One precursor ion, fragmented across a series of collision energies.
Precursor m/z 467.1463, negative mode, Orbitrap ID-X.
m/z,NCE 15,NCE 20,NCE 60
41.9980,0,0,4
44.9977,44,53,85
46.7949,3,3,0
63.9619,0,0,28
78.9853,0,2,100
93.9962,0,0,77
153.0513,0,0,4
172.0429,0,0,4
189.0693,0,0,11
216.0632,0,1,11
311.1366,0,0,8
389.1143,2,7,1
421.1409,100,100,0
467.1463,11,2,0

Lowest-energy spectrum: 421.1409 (C18H24F3N2O4S-) on top. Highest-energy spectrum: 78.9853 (CH3O2S-) on top.
{"adduct": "[M+HCOO]-", "fragments": "421.1409 C18H24F3N2O4S-; 93.9962 CH4NO2S-; 78.9853 CH3O2S-; 63.9619 O2S-", "formula": "C18H25F3N2O4S", "smiles": "COC1(CNC(=O)CCc2ccc(C(F)(F)F)cc2)CCN(S(C)(=O)=O)CC1"}
